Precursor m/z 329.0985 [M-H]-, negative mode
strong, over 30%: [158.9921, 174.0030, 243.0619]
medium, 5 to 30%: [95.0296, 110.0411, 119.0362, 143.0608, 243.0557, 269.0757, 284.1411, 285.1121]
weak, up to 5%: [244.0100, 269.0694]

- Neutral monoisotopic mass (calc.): 330.1050
- Best-fit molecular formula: C14H19FN2O4S
- Contained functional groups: carboxylic acid; tertiary amine; sulfonamide; benzene ring; piperazine; aryl fluoride
- Molecular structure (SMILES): O=C(O)CCCN1CCN(S(=O)(=O)c2ccc(F)cc2)CC1
- Instrument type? Bruker timsTOF Pro 2
- Collision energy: 40 eV
- Collision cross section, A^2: 178.8
